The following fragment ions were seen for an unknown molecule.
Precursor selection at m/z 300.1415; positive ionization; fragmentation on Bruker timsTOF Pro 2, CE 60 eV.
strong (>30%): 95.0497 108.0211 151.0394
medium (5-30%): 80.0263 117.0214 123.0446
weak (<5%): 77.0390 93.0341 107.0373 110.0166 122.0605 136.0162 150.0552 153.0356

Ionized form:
[M+H]+
Monoisotopic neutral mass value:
299.1333
What's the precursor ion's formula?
C15H20F2NO3+
Fragmentation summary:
151.0394 C8H7O3+; 123.0446 C7H7O2+; 117.0214 C7H3NO+; 77.0390 C6H5+
Give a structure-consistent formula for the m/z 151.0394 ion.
C8H7O3+
The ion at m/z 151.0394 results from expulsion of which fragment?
C7H13F2N
Characteristic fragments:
77.0390 = phenyl
Which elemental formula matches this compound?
C15H19F2NO3
Double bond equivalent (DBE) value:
6
Can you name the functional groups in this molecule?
amide; methoxy; benzene ring
Assigned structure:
O(C)c1ccc(C(=O)NCC2(C)CCC2)c(OC(F)F)c1
